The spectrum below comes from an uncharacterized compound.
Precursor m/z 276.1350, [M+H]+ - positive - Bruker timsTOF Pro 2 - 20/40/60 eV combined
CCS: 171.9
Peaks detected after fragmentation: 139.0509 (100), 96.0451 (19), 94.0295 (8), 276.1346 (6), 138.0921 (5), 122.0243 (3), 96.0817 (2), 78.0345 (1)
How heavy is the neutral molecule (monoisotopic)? 275.1270. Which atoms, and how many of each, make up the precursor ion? C14H18N3O3+. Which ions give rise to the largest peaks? 139.0509 C6H7N2O2+, 138.0921 C8H12NO+, 96.0451 C5H6NO+, 94.0295 C5H4NO+. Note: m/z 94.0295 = C5H4NO+. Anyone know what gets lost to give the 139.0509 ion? C8H11NO. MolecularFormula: C14H17N3O3. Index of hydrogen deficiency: 8. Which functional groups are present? amide, pyridine. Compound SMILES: Cc1noc(C)c1C(C)(C)NC(=O)c1cncc(O)c1.
